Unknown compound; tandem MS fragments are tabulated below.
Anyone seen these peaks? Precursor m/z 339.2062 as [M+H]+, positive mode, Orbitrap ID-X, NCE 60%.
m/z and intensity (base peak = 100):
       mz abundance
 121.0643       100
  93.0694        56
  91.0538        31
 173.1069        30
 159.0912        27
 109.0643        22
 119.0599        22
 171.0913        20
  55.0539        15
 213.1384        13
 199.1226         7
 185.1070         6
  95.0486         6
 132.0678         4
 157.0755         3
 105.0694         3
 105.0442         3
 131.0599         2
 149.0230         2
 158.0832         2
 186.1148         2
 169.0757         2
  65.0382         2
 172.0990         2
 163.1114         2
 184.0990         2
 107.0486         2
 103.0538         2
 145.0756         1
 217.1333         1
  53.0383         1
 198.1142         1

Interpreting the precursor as [M+H]+ gives M = 339.2062 - 1.0073, i.e. 338.1989 Da.
Tolerance 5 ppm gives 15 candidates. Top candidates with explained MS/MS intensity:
C21H26N2O2 -1.5 ppm, 99%
C14H23FN8O +3.1 ppm, 99%
C14H26N8S -3.5 ppm, 65%
C18H27FN2O3 -4.9 ppm, 86%
Rather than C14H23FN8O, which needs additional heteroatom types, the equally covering C21H26N2O2 is selected (-1.5 ppm, RDBE 10).
Assign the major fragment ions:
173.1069 C11H13N2+, loss of C10H14O2
159.0912 C10H11N2+, loss of C11H16O2
121.0643 C8H9O+, loss of C13H18N2O
119.0599 C7H7N2+, loss of C14H20O2
109.0643 C7H9O+, loss of C14H18N2O
93.0694 C7H9+, loss of C14H18N2O2
91.0538 C7H7+, loss of C14H20N2O2
Fragment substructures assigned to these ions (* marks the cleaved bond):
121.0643 *COc1ccc(C)cc1
119.0599 *c1nc2ccccc2n1*
109.0643 *Oc1ccc(C)cc1
93.0694 *c1ccc(C)cc1
Verdict: CCC(O)c1nc2ccccc2n1CCCCOc1ccc(C)cc1 (formula C21H26N2O2).
